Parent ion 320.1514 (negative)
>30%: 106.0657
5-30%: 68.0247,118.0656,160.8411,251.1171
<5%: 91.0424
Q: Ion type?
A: [M-H]-
Q: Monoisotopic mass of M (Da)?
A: 321.1590
Q: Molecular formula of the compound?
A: C18H19N5O
Q: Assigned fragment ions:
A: 118.0656 C8H8N-, 106.0657 C7H8N-, 91.0424 C6H5N-
Q: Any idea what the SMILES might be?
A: Cc1cccc(NC(=O)NC(Cn2nccn2)c2ccccc2)c1
Q: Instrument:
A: Orbitrap ID-X, MSn scans merged into one pseudo-MS2
Q: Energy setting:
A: NCE 15/20/40/60 merged
